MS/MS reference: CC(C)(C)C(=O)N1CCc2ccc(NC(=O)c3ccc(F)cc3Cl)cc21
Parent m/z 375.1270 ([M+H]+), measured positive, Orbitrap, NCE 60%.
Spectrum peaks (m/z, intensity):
strong (>30%): 57.0697 136.0755 156.9849
medium (5-30%): 118.0649
weak (<5%): 133.0759 134.0598 273.0590 291.0698
